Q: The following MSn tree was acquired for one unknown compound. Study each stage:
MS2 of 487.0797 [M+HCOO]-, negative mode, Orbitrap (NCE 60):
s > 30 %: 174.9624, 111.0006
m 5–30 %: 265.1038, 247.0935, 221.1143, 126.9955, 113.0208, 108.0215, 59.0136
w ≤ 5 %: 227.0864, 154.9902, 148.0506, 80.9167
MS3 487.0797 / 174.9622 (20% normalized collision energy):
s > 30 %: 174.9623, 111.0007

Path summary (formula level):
C22H22ClF2O6S-, minus C16H18F2O4 gives C6H4ClO2S-
Q: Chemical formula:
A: C21H21ClF2O4S
Q: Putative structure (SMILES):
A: O=C(O)CCC1CCC(c2cc(F)ccc2F)(S(=O)(=O)c2ccc(Cl)cc2)CC1
